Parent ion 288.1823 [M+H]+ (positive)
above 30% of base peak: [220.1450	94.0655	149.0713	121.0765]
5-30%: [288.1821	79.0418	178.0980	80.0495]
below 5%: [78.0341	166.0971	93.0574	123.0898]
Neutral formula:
C15H21N5O
Suggested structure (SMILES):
CC(CNC(=O)c1ccnc(N(C)C)c1)Cn1ccnc1
Instrument:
Bruker timsTOF Pro 2
Energy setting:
20/40/60 eV combined
Collision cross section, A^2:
176.2
